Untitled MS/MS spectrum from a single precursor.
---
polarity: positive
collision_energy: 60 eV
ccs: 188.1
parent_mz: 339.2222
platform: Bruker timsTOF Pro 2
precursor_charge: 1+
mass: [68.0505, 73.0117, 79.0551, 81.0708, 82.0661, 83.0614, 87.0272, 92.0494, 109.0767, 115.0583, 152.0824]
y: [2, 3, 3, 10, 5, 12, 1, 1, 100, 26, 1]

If [M+H]+ is correct, the neutral compound is 339.2222 - 1.0073 = 338.2149 Da.
Formula: C17H30N4OS, +2.6 ppm, RDBE 5 (one of 22 candidates at 10 ppm).
Main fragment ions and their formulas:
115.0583 C6H11S+, loss of C11H20N4O
109.0767 C6H9N2+, loss of C11H22N2OS
83.0614 C4H7N2+, loss of C13H24N2OS
82.0661 C5H8N+, loss of C12H23N3OS
81.0708 C6H9+, loss of C11H22N4OS
79.0551 C6H7+, loss of C11H24N4OS
Substructure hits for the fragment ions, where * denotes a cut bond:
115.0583 *CC1(C)CCCS1
109.0767 *C(C)c1cn(*)nc1C
83.0614 *c1cn(*)nc1C
The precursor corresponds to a C17H30N4OS species with structure CC(NC(=O)NCC1(C)CCCS1)c1cn(C(C)(C)C)nc1C.
